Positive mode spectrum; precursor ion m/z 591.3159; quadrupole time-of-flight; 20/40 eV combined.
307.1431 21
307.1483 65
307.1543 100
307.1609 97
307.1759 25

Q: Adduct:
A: [2M+Na]+
Q: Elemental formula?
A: C16H20N4O
Q: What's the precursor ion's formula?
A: C32H40N8NaO2+
